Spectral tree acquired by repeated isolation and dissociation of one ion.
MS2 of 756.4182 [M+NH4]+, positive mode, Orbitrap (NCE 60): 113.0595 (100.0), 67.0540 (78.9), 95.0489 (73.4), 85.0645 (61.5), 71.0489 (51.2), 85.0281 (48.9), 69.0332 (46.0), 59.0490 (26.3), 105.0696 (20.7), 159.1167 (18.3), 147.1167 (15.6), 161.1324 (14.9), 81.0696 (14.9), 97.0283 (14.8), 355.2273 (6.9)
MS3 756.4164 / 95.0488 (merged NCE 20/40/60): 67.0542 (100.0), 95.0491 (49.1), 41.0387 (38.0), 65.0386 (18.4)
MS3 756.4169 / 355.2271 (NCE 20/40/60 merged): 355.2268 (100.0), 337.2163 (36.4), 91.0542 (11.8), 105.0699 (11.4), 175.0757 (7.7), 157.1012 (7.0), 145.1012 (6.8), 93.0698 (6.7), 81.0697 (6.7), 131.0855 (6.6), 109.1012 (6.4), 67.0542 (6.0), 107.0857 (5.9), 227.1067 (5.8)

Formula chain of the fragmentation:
C38H62NO14+, minus C32H55NO13 gives C6H7O+
C38H62NO14+, minus C15H31NO11 gives C23H31O3+
Question: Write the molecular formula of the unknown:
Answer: C38H58O14
Question: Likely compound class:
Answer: Steroids and steroid derivatives / Steroid lactones
Question: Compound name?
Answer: Urechitoxin
Question: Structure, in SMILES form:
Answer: COC1CC(OC2CCC3(C)C(CCC4C3CCC3(C)C(C5=CC(=O)OC5)C(OC(C)=O)CC43O)C2)OC(C)C1OC1OC(CO)C(O)C(O)C1O
